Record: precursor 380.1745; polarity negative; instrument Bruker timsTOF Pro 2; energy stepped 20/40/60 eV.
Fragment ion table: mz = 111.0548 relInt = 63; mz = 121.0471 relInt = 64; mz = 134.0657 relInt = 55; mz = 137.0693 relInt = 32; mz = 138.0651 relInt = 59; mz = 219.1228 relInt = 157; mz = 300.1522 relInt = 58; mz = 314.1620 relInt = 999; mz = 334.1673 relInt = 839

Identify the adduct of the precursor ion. [M+HCOO]-. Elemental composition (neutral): C16H22FN5O2. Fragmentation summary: 334.1673 C16H21FN5O2-; 314.1620 C16H20N5O2-; 111.0548 C5H7N2O-. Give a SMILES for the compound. Cc1cc(CN2CC(F)CC2CNC(=O)Cc2cnn(C)c2)on1.
